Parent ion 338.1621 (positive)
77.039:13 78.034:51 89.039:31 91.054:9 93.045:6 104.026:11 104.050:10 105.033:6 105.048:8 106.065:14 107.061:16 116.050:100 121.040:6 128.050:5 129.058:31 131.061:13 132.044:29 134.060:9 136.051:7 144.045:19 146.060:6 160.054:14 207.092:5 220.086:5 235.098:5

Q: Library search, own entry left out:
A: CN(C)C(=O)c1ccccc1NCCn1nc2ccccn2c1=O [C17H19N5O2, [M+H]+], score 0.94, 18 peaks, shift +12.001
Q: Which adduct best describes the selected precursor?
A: [M+H]+
Q: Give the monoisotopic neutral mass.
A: 337.1539
Q: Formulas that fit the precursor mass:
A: C15H20FN5O3 (-0.6 ppm), C18H19N5O2 (+2.8 ppm), C10H23N7O4S (+4.7 ppm), C15H23N5O2S (-7.2 ppm), C15H20F5N3 (-8.6 ppm); 36 CHNOPSFCl formulas within 10 ppm
Q: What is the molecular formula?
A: C18H19N5O2
Q: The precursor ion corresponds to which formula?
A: C18H20N5O2+
Q: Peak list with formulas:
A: 144.045 C9H6NO+, 132.044 C8H6NO+, 129.058 C9H7N+, 116.050 C8H6N+, 107.061 C6H7N2+, 106.065 C7H8N+, 89.039 C7H5+, 77.039 C6H5+
Q: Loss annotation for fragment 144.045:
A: C9H14N4O
Q: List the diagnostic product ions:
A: 77.039 = phenyl
Q: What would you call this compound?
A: N-cyclopropyl-2-[(2-{3-oxo-2H,3H-[1,2,4]triazolo[4,3-a]pyridin-2-yl}ethyl)amino]benzamide
Q: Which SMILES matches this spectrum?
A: O=C(NC1CC1)c1ccccc1NCCn1nc2ccccn2c1=O
Q: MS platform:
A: Bruker timsTOF Pro 2
Q: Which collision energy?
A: 60 eV
Q: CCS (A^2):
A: 183.5
